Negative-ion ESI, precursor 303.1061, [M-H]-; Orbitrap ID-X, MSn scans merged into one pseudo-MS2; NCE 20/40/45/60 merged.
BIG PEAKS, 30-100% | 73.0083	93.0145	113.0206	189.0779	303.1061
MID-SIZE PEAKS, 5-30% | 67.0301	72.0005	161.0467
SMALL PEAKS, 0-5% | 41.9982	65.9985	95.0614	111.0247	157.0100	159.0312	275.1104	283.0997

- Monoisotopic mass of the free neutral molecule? 304.1136
- Possible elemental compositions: C15H14F2N4O (-0.6 ppm), C7H16ClF3N8 (-1.6 ppm), C18H13FN4 (+3.1 ppm), C8H11F3N10 (+4.4 ppm); 24 CHNOPSFCl formulas within 5 ppm
- Write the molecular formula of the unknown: C15H14F2N4O
- Structural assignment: O=C(Nc1cnc(N2CCCC2)nc1)c1cc(F)cc(F)c1
- Identify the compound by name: 3,5-DIFLUORO-N-[2-(PYRROLIDIN-1-YL)PYRIMIDIN-5-YL]BENZAMIDE
